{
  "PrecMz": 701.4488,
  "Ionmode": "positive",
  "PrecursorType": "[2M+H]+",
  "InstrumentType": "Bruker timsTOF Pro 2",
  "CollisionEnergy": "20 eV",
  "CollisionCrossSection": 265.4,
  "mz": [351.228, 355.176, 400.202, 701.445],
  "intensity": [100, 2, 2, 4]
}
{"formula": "C19H30N2O4", "fragments": "351.228 C19H31N2O4+"}
